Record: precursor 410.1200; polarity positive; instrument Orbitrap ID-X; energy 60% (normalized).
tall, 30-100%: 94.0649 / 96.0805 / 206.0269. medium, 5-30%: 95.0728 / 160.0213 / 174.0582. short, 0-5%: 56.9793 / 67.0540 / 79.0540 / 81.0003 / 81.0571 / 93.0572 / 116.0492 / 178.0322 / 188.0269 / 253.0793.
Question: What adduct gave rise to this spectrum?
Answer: [M+H]+
Question: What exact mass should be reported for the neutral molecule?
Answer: 409.1130
Question: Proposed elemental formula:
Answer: C18H23N3O4S2
Question: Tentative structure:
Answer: COC1(CNC(=O)c2csc(-c3ccccc3)n2)CCN(S(C)(=O)=O)CC1
